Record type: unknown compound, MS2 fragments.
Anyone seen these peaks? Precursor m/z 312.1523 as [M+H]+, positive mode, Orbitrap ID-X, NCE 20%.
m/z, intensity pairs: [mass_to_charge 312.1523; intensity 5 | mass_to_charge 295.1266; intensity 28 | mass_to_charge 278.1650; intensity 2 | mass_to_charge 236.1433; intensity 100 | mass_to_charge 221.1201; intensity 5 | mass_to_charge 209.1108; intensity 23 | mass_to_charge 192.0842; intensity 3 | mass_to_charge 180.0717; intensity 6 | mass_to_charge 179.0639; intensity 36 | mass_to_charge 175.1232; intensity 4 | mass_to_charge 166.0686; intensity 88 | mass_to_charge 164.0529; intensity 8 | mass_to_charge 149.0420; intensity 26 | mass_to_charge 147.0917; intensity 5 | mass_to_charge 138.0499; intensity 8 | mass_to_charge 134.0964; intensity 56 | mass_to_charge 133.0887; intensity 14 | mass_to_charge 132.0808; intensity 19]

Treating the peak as [M+H]+ leaves a neutral of 312.1523 - 1.0073 = 311.1450 Da.
My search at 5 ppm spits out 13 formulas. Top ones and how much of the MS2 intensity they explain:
C8H19F2N9S -0.6 ppm, 100%
C10H17N9O3 -1.3 ppm, 74%
C18H21N3S -1.9 ppm, 100%
C20H22ClN +3.0 ppm, 45%
Candidate C18H21N3S preferred (-1.9 ppm, RDBE 10); candidates such as C8H19F2N9S achieve the same coverage only with more heteroatom kinds.
Assign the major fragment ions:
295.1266 C18H19N2S+, loss of ammonia (H3N)
236.1433 C17H18N+, loss of CH4N2S
179.0639 C9H11N2S+, loss of C9H11N
166.0686 C9H12NS+, loss of C9H10N2
134.0964 C9H12N+, loss of C9H10N2S
Portions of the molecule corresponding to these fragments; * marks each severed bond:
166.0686 *C(=S)N(*)c1ccc(C)c(C)c1
Record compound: 2-(3,4-dimethylphenyl)-5-ethyl-5-phenyl-1,2,4-triazolidine-3-thione [C18H21N3S] CCC1(c2ccccc2)NC(=S)N(c2ccc(C)c(C)c2)N1
